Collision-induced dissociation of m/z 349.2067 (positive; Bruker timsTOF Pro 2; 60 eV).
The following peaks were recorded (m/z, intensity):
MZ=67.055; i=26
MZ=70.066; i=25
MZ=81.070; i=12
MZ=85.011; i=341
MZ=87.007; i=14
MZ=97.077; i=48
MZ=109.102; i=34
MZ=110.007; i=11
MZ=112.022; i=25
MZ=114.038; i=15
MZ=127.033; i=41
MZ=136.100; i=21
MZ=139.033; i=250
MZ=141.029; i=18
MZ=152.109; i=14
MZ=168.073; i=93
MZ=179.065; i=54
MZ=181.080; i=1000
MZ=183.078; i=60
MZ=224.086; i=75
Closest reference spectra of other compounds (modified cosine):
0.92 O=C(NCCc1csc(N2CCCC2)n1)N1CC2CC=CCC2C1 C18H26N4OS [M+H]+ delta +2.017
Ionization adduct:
[M+H]+
Mass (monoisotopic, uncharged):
348.1984
Which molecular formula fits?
C18H28N4OS
Give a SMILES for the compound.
O=C(NCCc1csc(N2CCCC2)n1)N1CCC2CCCCC21
